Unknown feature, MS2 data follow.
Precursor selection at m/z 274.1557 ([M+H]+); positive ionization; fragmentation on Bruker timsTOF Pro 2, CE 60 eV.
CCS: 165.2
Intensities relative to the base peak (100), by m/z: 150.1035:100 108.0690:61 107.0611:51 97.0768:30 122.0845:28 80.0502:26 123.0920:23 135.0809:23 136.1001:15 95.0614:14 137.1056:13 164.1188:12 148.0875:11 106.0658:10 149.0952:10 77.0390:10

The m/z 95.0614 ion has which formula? C5H7N2+
Which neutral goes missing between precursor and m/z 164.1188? C6H6O2
Provide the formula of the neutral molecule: C15H19N3O2
2D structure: CCc1cc(N2CCOC(c3ccco3)C2)nc(C)n1
